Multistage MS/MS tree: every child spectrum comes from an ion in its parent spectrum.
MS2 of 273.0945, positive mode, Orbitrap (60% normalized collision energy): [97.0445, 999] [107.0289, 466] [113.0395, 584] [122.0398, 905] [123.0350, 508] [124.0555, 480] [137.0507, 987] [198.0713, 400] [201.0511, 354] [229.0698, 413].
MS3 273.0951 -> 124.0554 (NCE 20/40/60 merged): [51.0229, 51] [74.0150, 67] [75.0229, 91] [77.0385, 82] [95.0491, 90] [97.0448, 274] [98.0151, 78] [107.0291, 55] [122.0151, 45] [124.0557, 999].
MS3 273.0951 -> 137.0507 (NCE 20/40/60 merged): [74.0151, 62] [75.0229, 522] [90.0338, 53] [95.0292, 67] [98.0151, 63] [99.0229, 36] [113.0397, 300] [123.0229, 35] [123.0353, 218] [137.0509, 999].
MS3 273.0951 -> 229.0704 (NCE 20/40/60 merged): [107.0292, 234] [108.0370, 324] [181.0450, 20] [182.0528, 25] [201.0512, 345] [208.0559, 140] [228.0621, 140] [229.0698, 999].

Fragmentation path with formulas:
C14H11F2N4+ -(H2N3)-> C14H9F2N+
{"adduct": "[M+H]+", "formula": "C14H10F2N4", "smiles": "Fc1ccccc1-n1nnc(-c2ccc(F)cc2)c1N"}
